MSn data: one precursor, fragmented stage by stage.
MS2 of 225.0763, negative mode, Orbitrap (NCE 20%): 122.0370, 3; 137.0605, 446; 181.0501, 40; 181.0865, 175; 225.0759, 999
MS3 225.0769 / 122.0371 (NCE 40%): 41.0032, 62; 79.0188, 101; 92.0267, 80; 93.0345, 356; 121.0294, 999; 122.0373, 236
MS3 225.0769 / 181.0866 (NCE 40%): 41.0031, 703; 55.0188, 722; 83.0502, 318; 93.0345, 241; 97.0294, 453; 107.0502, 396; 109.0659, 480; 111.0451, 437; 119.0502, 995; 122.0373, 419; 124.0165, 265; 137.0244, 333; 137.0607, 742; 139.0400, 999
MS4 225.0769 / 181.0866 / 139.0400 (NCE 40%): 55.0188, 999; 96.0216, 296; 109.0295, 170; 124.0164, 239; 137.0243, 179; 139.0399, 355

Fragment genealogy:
C11H13O5-, minus C4H7O3 gives C7H6O2-
C11H13O5-, minus CO2 gives C10H13O3-, minus C3H6 gives C7H7O3-
Give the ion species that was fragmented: [M-H]-. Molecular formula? C11H14O5. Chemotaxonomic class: Organoheterocyclic compounds > Pyrans > Pyranones and derivatives. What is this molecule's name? 4,8-Dihydroxy-3,7,8-trimethyl-5,7-dihydropyrano(4,3-b)pyran-2-one. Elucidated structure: Cc1c(O)c2c(oc1=O)C(C)(O)C(C)OC2.
